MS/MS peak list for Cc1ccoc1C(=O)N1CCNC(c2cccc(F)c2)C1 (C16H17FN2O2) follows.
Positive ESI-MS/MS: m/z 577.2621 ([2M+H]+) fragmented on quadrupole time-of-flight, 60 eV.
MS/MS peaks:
**strong (over 30%)** 109.026, 152.071
**medium (5 to 30%)** 164.086, 272.108
Collision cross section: 239.1
